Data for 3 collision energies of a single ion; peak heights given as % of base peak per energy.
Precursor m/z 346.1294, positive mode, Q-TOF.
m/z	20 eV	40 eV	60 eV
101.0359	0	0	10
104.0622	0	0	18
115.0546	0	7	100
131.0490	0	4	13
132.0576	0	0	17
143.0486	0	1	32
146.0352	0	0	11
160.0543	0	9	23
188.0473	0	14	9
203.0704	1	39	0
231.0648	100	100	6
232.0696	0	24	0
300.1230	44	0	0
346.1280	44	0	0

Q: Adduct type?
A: [M+H]+
Q: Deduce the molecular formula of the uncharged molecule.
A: C18H19NO6
Q: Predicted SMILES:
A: COc1ccccc1OCc1ccc(C(=O)N2CCCC2C(=O)O)o1
Q: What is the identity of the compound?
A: 1-{5-[(2-methoxyphenoxy)methyl]furan-2-carbonyl}pyrrolidine-2-carboxylic acid
